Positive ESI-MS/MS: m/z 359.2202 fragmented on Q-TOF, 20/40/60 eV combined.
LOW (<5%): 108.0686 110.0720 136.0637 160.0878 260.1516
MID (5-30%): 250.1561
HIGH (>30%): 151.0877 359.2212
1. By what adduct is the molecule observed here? [M+H]+
2. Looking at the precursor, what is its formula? C18H27N6O2+
3. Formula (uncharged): C18H26N6O2
4. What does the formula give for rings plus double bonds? 9
5. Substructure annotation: amide; methoxy; pyrrolidine; pyrazole
6. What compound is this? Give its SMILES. COC1CC(c2nnc3n2CCC3)N(C(=O)c2cc(C(C)C)n(C)n2)C1
